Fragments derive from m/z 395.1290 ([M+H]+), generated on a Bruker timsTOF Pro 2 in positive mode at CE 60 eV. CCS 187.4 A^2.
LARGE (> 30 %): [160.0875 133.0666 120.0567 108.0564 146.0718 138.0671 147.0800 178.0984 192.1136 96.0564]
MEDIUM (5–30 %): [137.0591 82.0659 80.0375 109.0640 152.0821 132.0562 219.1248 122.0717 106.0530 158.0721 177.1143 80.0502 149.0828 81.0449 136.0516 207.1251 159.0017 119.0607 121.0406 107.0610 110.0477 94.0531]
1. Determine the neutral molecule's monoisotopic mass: 394.1208
2. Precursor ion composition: C18H21ClFN4O3+
3. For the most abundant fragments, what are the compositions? 192.1136 C10H14N3O+; 152.0821 C7H10N3O+; 146.0718 C8H8N3+; 82.0659 C5H8N+; 80.0375 C4H4N2+
4. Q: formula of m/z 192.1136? C10H14N3O+
5. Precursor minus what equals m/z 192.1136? C8H7ClFNO2
6. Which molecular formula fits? C18H20ClFN4O3
7. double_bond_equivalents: 10
8. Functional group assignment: amide, methoxy, aniline nitrogen, benzene ring, pyrrolidine, pyrimidine, aryl fluoride
9. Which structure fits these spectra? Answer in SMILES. COC1CC(CNC(=O)COc2ccc(F)cc2Cl)N(c2ccncn2)C1
